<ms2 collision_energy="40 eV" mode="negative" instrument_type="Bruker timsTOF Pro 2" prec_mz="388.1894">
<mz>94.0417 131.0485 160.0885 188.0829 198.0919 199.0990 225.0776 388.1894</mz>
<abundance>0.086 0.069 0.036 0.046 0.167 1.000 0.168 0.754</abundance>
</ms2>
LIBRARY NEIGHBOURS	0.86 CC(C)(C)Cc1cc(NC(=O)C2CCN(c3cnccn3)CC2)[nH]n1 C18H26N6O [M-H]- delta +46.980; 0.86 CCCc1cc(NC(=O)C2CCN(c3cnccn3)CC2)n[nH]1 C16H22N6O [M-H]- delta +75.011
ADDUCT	[M-H]-
NEUTRAL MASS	389.1964
FORMULA	C21H23N7O
FRAGMENTS	225.0776 C12H9N4O-; 199.0990 C11H11N4-; 188.0829 C10H10N3O-; 160.0885 C9H10N3-; 131.0485 C9H7O-; 94.0417 C4H4N3-
SMILES	O=C(Nc1ccc(-c2nc(C3CC3)n[nH]2)cc1)C1CCN(c2cnccn2)CC1
